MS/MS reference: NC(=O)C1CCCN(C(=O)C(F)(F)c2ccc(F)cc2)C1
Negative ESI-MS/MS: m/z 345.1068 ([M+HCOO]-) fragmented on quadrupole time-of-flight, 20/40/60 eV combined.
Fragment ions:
m/z 125.018 0.077, 144.976 0.057, 145.027 0.386, 145.039 0.081, 175.067 0.040, 279.093 0.031, 299.100 1.000, 300.098 0.048.
Collision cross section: 168.2
